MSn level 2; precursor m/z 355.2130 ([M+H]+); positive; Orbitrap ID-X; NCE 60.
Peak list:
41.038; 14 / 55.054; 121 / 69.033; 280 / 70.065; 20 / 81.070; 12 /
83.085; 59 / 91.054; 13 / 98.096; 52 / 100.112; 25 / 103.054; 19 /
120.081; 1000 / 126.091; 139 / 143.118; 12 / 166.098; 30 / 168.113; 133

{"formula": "C20H26N4O2", "smiles": "O=C(NC(Cc1ccccc1)c1nnc(N2CCCCCC2)o1)C1CC1"}
